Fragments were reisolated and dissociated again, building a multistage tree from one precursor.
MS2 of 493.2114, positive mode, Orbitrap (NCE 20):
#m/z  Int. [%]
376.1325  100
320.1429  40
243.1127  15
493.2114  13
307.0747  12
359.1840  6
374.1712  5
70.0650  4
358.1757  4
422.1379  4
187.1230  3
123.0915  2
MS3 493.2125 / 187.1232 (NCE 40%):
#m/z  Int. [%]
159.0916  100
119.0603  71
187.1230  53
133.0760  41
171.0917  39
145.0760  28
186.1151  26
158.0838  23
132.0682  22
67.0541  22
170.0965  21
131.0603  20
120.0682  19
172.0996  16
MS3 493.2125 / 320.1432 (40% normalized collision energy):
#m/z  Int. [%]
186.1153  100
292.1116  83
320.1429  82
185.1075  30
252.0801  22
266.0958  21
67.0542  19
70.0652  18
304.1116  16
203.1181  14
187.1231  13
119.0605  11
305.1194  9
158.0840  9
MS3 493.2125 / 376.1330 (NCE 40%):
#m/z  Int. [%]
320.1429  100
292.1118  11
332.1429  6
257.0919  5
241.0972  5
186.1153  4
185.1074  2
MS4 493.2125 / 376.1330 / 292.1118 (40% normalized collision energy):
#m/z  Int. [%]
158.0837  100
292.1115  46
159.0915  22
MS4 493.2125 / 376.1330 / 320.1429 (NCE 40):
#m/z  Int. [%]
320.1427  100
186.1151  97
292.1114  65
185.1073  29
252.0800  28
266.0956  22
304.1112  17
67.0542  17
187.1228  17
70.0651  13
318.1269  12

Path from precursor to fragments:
C23H33N4O6S+, minus C11H18N2O6S gives C12H15N2+
C23H33N4O6S+, minus C7H11NO4 gives C16H22N3O2S+
C23H33N4O6S+, minus C5H11NO2 gives C18H22N3O4S+, minus C4H4O2 gives C14H18N3O2S+
C23H33N4O6S+, minus C5H11NO2 gives C18H22N3O4S+, minus C2O2 gives C16H22N3O2S+
ADDUCT	[M+H]+
FORMULA	C23H32N4O6S
SMILES	O=C(CN1C(=O)C2CCCCN2c2ccc(S(=O)(=O)N3CCCC3)cc21)NCC1COCCO1
